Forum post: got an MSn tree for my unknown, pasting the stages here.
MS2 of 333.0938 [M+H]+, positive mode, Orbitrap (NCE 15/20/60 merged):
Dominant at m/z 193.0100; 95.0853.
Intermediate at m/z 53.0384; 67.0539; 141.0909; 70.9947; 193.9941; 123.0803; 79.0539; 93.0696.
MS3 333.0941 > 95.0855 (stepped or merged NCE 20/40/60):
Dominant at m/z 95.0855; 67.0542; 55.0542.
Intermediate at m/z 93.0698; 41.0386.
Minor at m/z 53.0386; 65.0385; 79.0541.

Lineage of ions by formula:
C13H21N2O4S2+ -(C6H10N2O4S2)-> C7H11+
1. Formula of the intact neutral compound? C13H20N2O4S2
2. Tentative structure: C1COCCC1CCC(=O)NS(=O)(=O)c1nc(C)c(C)s1
